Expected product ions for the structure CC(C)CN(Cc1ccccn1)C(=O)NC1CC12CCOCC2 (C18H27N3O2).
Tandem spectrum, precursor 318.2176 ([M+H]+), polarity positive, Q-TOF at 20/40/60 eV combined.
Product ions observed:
80.0498 [8] = C5H6N+ | 92.0498 [33] = C6H6N+ | 109.0764 [19] = C6H9N2+ | 135.0557 [2] = C7H7N2O+ | 165.1390 [100] = C10H17N2+ | 191.1185 [13] = C11H15N2O+
Collision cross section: 179.2
